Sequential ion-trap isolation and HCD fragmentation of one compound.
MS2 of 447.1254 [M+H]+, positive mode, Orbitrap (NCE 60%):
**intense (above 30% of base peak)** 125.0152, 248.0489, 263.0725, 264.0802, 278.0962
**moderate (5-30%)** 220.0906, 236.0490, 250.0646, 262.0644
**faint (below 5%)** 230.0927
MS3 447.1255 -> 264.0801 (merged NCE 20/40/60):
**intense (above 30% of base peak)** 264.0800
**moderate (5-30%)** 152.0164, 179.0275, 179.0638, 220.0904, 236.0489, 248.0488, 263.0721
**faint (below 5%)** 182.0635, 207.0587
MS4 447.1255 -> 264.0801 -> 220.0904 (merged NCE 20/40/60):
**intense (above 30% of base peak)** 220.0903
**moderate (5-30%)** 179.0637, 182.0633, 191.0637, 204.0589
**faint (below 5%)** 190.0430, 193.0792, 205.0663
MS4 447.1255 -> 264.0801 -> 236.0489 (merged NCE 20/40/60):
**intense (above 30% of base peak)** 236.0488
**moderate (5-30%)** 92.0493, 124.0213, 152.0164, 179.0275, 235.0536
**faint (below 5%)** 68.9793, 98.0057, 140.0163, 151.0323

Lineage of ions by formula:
C21H24ClN4O3S+ -(C9H10ClNO)-> C12H14N3O2S+ -(CO2)-> C11H14N3S+
C21H24ClN4O3S+ -(C9H10ClNO)-> C12H14N3O2S+ -(C2H4)-> C10H10N3O2S+
- Formula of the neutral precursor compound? C21H23ClN4O3S
- Predicted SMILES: CCCc1cnc2c(c1SCC(=O)NCc1ccccc1Cl)c(=O)n(C)c(=O)n2C
